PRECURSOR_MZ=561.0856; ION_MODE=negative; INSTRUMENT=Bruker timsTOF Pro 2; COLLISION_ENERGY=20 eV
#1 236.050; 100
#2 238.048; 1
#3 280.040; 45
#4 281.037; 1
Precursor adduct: [2M-H]-
Provide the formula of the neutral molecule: C11H11N3O4S
Report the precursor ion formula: C22H21N6O8S2-
Assign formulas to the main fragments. 236.050 C10H10N3O2S-
Output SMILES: Cc1noc(C(C)NC(=O)c2ccc(C(=O)O)s2)n1
